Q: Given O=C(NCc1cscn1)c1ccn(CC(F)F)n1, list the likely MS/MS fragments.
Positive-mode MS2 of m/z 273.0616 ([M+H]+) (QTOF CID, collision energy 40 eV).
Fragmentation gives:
70.9959 12
95.0247 3 C4H3N2O+
98.0065 53
108.0328 2 C5H4N2O+
139.0310 7 C6H4FN2O+
159.0371 100 C6H5F2N2O+
256.0362 3 C10H8F2N3OS+
Collision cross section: 158.4
